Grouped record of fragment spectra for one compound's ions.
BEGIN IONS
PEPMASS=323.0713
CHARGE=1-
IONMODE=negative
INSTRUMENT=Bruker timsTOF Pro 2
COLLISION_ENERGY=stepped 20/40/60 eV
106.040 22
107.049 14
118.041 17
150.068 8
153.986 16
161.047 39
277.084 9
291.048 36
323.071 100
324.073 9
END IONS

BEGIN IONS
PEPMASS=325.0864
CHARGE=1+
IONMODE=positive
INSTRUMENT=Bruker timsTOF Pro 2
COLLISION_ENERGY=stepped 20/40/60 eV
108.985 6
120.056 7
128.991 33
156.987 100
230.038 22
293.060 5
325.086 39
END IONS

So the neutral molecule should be 324.0786 from 323.0713 as [M-H]-, 324.0791 from 325.0864 as [M+H]+.
Formula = C14H14ClFN4O2
Fragments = from the [M+H]+ precursor, 293.060 C13H11ClFN4O+, 230.038 C10H10ClFNO2+, 156.987 C7H3ClFO+, 128.991 C6H3ClF+
Smiles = c1ccc(C(=O)N2CC(OC)CC2c2ncn[nH]2)c(Cl)c1F
